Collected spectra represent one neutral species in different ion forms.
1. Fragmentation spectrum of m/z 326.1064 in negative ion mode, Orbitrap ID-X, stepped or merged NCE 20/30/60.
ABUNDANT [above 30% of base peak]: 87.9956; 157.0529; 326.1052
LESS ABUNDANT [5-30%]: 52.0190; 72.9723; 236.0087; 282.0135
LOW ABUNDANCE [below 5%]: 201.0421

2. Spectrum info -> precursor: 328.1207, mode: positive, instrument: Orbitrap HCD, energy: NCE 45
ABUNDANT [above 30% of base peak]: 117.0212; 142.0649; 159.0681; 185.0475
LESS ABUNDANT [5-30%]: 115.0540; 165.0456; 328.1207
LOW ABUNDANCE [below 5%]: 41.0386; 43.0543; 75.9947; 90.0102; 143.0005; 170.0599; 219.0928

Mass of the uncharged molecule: 327.1137 from 326.1064 as [M-H]-, 327.1134 from 328.1207 as [M+H]+.
1. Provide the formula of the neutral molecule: C18H18ClN3O
2. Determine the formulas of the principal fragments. from the [M+H]+ precursor, 185.0475 C8H10ClN2O+; 159.0681 C7H12ClN2+; 142.0649 C10H8N+; 117.0212 C4H6ClN2+; 43.0543 C3H7+
3. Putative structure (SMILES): CCCc1nn(C)c(C(=O)Nc2ccc3ccccc3c2)c1Cl
